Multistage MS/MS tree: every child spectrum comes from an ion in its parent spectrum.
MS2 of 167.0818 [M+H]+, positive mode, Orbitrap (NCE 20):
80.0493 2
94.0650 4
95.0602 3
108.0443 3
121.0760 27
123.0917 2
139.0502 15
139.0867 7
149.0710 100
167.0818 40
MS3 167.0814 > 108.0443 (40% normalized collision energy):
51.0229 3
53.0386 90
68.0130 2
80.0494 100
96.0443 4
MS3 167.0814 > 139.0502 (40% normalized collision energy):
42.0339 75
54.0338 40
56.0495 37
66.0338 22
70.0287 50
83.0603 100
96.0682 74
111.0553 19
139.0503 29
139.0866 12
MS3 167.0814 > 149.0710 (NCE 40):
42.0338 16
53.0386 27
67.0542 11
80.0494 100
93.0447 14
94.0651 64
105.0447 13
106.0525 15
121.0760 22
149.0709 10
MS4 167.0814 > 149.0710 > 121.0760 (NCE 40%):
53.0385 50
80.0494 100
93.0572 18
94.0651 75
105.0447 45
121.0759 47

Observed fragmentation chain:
C8H11N2O2+ -(C2H5NO)-> C6H6NO+
C8H11N2O2+ -(C2H4)-> C6H7N2O2+
C8H11N2O2+ -(H2O)-> C8H9N2O+ -(CO)-> C7H9N2+
Question: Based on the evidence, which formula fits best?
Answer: C8H10N2O2
Question: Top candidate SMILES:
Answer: Cn1cc(C(=O)O)c(C2CC2)n1
